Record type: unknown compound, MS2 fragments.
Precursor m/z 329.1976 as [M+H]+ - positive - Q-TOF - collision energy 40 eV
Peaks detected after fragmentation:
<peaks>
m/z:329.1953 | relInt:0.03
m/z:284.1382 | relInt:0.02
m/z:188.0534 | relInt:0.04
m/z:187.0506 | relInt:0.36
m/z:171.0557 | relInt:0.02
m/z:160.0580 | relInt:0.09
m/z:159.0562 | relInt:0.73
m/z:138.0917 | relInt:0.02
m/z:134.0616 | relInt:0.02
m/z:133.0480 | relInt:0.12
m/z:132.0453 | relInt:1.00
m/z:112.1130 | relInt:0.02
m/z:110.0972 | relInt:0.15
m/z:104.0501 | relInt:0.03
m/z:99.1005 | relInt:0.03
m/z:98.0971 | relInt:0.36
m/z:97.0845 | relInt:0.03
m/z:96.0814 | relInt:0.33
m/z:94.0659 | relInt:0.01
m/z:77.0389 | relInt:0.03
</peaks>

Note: [M+H]+ assumed; M = 329.1976 - 1.0073 = 328.1903 Da.
Accurate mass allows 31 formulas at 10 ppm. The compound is C18H24N4O2 (+1.2 ppm, 9 rings plus double bonds).
Peak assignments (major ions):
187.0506 C10H7N2O2+, loss of C8H18N2
159.0562 C9H7N2O+, loss of C9H18N2O
110.0972 C7H12N+, loss of C11H13N3O2
104.0501 C7H6N+, loss of C11H19N3O2
98.0971 C6H12N+, loss of C12H13N3O2
96.0814 C6H10N+, loss of C12H15N3O2
Annotation: CN(C)CC1CCN(C(=O)Cn2ncc(=O)c3ccccc32)CC1, C18H24N4O2
